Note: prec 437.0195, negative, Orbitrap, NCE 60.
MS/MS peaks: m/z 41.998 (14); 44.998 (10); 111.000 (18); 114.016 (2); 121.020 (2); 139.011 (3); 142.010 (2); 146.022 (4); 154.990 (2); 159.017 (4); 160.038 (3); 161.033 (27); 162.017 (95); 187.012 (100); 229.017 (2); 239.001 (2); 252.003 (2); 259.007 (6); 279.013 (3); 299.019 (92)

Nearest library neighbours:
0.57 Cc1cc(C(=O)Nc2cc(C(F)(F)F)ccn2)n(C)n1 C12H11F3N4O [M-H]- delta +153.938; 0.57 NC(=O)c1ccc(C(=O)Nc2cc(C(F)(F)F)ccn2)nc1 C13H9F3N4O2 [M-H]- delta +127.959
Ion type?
[M+HCOO]-
What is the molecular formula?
C15H12ClF3N2O3S
Peak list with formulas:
146.022 C6H3F3N-; 41.998 CNO-
Translate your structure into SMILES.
O=C(NCCS(=O)(=O)c1ccc(C(F)(F)F)cn1)c1ccc(Cl)cc1
